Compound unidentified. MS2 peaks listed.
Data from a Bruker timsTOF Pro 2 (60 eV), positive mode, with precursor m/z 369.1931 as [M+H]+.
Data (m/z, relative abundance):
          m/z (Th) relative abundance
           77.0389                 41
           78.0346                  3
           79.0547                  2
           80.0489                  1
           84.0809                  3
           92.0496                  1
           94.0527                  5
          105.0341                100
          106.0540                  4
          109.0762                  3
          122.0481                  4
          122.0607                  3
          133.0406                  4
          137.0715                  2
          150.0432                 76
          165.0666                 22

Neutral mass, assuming [M+H]+: 369.1931 - 1.0073 = 368.1858 Da.
How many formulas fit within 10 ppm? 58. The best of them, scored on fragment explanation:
C17H25FN4O4 -0.4 ppm, 100%
C13H24N10OS +0.8 ppm, 99%
C18H29N2O4P -1.8 ppm, 99%
C19H29ClN2O3 -2.3 ppm, 99%
C20H24N4O3 +2.7 ppm, 99%
Tied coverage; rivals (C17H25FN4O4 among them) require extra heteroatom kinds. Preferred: C20H24N4O3, +2.7 ppm, RDBE 11.
Annotated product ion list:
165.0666 C8H9N2O2+, loss of C12H16N2O
150.0432 C7H6N2O2+, loss of C13H19N2O
105.0341 C7H5O+, loss of C13H20N4O2; benzoyl
94.0527 C5H6N2+, loss of C15H19N2O3
77.0389 C6H5+, loss of C14H20N4O3; phenyl
These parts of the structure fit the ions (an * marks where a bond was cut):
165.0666 *C(=O)Nc1cc(C)cnc1OC
105.0341 *C(=O)c1ccccc1
77.0389 *c1ccccc1
The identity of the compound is COc1ncc(C)cc1NC(=O)N1CCC(NC(=O)c2ccccc2)CC1, formula C20H24N4O3.
